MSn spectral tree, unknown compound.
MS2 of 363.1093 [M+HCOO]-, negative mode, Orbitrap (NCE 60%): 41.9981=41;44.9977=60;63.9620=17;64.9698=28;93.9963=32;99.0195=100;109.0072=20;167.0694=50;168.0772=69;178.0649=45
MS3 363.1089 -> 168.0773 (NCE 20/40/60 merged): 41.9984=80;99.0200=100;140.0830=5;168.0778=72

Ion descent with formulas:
C11H19N6O6S- -(C4H9N3O4S)-> C7H10N3O2-
FORMULA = C10H18N6O4S
SMILES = CNS(=O)(=O)N1CCN(C(=O)Cn2ncn(C)c2=O)CC1
